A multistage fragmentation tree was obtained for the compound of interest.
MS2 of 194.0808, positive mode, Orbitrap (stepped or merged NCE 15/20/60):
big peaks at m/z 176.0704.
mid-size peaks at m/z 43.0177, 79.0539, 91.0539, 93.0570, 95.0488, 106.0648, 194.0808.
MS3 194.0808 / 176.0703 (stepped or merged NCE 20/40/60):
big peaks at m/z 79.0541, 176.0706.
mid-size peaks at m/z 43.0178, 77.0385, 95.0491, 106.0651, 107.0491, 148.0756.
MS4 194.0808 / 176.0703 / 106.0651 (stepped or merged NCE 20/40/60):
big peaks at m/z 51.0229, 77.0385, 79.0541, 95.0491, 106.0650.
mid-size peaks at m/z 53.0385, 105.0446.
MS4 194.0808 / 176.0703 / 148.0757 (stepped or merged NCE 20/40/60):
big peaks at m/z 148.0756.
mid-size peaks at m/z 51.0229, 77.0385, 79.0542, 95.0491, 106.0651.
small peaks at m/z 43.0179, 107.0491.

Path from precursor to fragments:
C10H12NO3+, minus H2O gives C10H10NO2+, minus C3H2O2 gives C7H8N+
C10H12NO3+, minus H2O gives C10H10NO2+, minus CO gives C9H10NO+
adduct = [M+H]+
formula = C10H11NO3
smiles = OC(=O)c1ccc(C)c(NC(C)=O)c1
name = 3-acetamido-4-methylbenzoic acid
